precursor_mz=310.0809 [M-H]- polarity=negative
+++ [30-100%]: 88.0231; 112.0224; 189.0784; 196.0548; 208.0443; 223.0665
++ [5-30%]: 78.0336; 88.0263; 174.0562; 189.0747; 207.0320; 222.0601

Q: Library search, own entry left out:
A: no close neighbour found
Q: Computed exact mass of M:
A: 311.0875
Q: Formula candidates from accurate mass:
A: C14H12F3N3O2 (0.0 ppm), C12H17N5OS2 (+2.3 ppm), C7H17F4N5S2 (+6.5 ppm); 52 CHNOPSFCl formulas within 10 ppm
Q: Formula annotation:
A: C12H17N5OS2
Q: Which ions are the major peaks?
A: 196.0548 C8H10N3OS-; 112.0224 C5H6NS-
Q: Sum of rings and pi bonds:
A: 7
Q: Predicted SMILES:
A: CCc1cnc(CN(C)C(=O)Nc2nnc(CC)s2)s1
Q: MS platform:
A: Bruker timsTOF Pro 2
Q: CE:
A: 40 eV
Q: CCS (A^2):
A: 177.5
